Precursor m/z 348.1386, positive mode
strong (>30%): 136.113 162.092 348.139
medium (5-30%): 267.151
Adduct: [M+H]+
Neutral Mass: 347.1304
Candidate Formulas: C17H21N3O3S (+2.8 ppm), C15H23FNO5P (+4.4 ppm), C10H18FN9O2S (+7.2 ppm), C12H26ClNO8 (-9.7 ppm); 72 CHNOPSFCl formulas within 10 ppm
Formula: C17H21N3O3S
Groups: amide; sulfonamide; benzene ring
Smiles: C(c1ccc(NC(=O)c2cc(C)n(C3CC3)c2C)cc1)S(N)(=O)=O
Instrument: Bruker timsTOF Pro 2
Collision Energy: 20 eV
Ccs: 189.4
